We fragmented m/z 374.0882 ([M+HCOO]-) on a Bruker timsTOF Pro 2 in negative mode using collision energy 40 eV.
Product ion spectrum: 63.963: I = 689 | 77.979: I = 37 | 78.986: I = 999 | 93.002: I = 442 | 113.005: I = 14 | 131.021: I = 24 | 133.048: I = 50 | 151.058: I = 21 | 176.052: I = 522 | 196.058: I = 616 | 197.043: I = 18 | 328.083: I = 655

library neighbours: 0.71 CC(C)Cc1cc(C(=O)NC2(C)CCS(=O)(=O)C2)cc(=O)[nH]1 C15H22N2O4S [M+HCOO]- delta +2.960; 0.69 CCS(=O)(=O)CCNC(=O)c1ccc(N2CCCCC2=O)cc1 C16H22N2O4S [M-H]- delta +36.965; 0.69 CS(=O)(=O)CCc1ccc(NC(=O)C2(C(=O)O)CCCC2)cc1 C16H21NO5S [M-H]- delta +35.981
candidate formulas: C15H17F2NO3S (+0.8 ppm), C10H15N7O4S (-1.9 ppm), C18H19NOS2 (-2.5 ppm), C16H10F3N5 (+3.5 ppm), C12H24ClNO3S2 (+4.2 ppm); 64 CHNOPSFCl formulas within 10 ppm
formula: C15H17F2NO3S
precursor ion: C16H18F2NO5S-
fragments: 328.083 C15H16F2NO3S-; 78.986 CH3O2S-; 63.963 O2S-
smiles: O=C(NC1CCCS(=O)(=O)C1)C1CC1c1cccc(F)c1F
